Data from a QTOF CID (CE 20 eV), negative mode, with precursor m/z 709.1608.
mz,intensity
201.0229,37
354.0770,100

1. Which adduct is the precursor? [2M-H]-
2. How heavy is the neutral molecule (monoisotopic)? 355.0838
3. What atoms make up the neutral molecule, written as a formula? C14H17N3O6S
4. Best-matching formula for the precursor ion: C28H33N6O12S2-
5. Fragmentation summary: 201.0229 C8H9O4S-
6. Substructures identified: carboxylic acid, methoxy, sulfonamide, benzene ring, pyrazole
7. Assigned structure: COc1cc(OC)cc(S(=O)(=O)NC(C(=O)O)c2ccnn2C)c1
